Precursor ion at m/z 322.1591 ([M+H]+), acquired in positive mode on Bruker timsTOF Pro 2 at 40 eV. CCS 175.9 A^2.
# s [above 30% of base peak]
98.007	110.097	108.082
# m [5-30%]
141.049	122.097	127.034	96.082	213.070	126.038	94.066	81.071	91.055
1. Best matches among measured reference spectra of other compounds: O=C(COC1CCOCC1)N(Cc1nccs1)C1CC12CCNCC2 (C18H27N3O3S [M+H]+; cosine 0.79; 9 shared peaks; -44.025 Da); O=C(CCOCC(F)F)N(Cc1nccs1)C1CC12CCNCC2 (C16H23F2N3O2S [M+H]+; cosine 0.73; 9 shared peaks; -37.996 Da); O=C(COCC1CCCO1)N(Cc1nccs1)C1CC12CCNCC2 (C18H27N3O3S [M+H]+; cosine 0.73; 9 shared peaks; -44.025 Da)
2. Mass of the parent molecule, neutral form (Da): 321.1511
3. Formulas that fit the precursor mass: C16H23N3O2S (+2.3 ppm), C12H23N3O7 (-5.5 ppm), C9H20FN9OS (+7.1 ppm); 34 CHNOPSFCl formulas within 10 ppm
4. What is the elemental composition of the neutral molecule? C16H23N3O2S
5. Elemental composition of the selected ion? C16H24N3O2S+
6. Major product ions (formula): 213.070 C9H13N2O2S+; 141.049 C6H9N2S+; 127.034 C5H7N2S+; 122.097 C8H12N+; 110.097 C7H12N+; 108.082 C7H10N+; 98.007 C4H4NS+; 96.082 C6H10N+
7. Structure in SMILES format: C=CCOCC(=O)N(Cc1nccs1)C1CC12CCNCC2
